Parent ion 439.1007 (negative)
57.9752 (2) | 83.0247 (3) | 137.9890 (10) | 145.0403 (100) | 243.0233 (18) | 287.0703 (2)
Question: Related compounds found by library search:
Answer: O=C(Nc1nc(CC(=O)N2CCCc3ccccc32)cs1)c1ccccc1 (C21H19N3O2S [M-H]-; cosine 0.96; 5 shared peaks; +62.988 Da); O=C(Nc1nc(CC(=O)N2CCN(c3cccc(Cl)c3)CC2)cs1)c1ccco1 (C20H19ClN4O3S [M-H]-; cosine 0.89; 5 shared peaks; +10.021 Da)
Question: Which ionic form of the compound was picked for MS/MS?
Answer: [M-H]-
Question: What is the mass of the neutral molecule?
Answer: 440.1074
Question: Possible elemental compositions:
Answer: C22H21ClN4O2S (+1.4 ppm), C22H23F3O2S2 (-2.7 ppm), C19H25Cl2F3N2S (+2.8 ppm), C13H25F4N4O2PS2 (-2.9 ppm), C13H27Cl2FN4O5S (+3.8 ppm); 158 CHNOPSFCl formulas within 5 ppm
Question: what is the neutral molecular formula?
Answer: C22H21ClN4O2S
Question: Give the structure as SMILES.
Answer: O=C(Nc1nc(CC(=O)N2CCN(c3ccccc3Cl)CC2)cs1)c1ccccc1
Question: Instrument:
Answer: Orbitrap ID-X
Question: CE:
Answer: NCE 60
